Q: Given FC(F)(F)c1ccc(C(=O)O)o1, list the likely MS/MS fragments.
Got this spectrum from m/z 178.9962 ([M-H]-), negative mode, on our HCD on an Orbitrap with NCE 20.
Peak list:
114.9996:100 135.0058:59 87.0048:7 178.9957:3 94.9935:2 65.0029:2
